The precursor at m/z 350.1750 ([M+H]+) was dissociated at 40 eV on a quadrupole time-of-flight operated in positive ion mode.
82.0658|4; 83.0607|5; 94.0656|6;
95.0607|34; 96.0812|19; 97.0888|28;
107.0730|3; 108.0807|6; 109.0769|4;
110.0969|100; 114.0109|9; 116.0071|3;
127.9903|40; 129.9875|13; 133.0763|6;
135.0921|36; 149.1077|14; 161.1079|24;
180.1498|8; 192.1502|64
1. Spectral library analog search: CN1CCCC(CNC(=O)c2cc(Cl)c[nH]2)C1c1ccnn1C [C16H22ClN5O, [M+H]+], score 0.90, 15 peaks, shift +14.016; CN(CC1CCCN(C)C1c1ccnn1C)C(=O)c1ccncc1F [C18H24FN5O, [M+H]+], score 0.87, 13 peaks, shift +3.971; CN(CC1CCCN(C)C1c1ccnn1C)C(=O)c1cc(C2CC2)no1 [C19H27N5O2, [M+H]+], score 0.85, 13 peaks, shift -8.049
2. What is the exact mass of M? 349.1669
3. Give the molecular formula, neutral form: C17H24ClN5O
4. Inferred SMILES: CN(CC1CCCN(C)C1c1ccnn1C)C(=O)c1cc(Cl)c[nH]1
